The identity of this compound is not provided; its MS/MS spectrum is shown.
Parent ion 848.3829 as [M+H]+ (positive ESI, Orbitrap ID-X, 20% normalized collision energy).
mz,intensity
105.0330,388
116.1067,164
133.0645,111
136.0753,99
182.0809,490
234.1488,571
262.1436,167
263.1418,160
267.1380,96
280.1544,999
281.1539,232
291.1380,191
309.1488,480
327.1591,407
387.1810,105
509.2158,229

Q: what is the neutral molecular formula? C46H57NO14
Structural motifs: ester; amide; ketone; alcohol; benzene ring
Resolved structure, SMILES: CCCCCC(=O)NC(c1ccccc1)C(O)C(=O)OC1CC2(O)C(OC(=O)c3ccccc3)C3C4(OC(C)=O)COC4CC(O)C3(C)C(=O)C(OC(C)=O)C(=C1C)C2(C)C
Annotated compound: Taxol C
Detected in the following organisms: Taxus cuspidata, Taxus baccata, among others
